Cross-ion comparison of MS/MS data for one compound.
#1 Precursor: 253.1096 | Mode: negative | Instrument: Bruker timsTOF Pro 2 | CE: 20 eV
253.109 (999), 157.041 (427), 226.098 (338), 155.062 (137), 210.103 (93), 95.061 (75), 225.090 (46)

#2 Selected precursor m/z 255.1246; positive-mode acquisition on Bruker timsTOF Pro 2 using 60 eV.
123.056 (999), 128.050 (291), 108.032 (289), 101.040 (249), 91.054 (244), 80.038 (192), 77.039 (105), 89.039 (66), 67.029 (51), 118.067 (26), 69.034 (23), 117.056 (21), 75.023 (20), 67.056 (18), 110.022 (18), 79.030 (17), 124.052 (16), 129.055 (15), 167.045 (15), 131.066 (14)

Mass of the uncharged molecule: 254.1169 from 253.1096 as [M-H]-, 254.1173 from 255.1246 as [M+H]+.
{"formula": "C14H14N4O", "fragments": "from the [M+H]+ precursor, 123.056 C6H7N2O+; 108.032 C5H4N2O+; 101.040 C8H5+; 91.054 C7H7+; 80.038 C4H4N2+", "smiles": "CCc1cc(C(=O)Nc2ccc(CC#N)cc2)[nH]n1"}
